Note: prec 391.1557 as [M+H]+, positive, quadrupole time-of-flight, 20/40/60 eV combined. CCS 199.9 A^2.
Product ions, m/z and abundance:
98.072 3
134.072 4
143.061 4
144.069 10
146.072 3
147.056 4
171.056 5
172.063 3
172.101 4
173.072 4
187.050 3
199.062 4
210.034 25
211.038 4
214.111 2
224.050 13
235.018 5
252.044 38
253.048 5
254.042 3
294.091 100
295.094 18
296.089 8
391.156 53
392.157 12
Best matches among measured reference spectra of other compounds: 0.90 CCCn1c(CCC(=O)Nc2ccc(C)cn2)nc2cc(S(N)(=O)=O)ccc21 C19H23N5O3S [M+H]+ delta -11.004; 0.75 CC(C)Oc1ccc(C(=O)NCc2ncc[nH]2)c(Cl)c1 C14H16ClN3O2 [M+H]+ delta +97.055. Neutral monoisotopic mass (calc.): 390.1474. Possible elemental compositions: C17H22N6O3S (+2.6 ppm), C13H28ClFN4O4S (-5.0 ppm), C10H25ClFN8O3P (+6.3 ppm); 126 CHNOPSFCl formulas within 10 ppm. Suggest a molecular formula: C17H22N6O3S. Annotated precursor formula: C17H23N6O3S+. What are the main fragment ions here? 294.091 C13H16N3O3S+, 252.044 C10H10N3O3S+, 235.018 C10H7N2O3S+, 172.101 C11H12N2+, 134.072 C7H8N3+. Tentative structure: CCCn1c(CCC(=O)Nc2cc(C)n[nH]2)nc2cc(S(N)(=O)=O)ccc21.
